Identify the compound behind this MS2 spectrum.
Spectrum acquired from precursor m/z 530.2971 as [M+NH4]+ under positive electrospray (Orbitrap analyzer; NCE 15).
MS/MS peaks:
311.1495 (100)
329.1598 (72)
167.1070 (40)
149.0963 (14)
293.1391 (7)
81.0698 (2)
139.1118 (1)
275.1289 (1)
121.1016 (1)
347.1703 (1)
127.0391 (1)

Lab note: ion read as [M+NH4]+, so M = 530.2971 - 18.0338 = 512.2633 Da.
Of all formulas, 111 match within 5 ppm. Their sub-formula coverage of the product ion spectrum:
C27H36N4O6 -0.4 ppm, 99%
C23H40F3N2O5P +1.1 ppm, 100%
C26H40O10 +2.2 ppm, 99%
Tied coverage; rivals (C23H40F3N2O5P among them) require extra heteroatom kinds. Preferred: C26H40O10, +2.2 ppm, RDBE 7.
What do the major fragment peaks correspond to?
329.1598 C16H25O7+, loss of C10H19NO3
311.1495 C16H23O6+, loss of C10H21NO4
293.1391 C16H21O5+, loss of C10H23NO5
167.1070 C10H15O2+, loss of C16H29NO8
149.0963 C10H13O+, loss of C16H31NO9
Result: Cuniloside B | C26H40O10 | CC(C)(O)C1CC=C(C(=O)OCC2OC(OC(=O)C3=CCC(C(C)(C)O)CC3)C(O)C(O)C2O)CC1
To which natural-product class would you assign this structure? Terpenoids; Sesquiterpenoids; Germacrane sesquiterpenoids
Most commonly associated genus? Eucalyptus
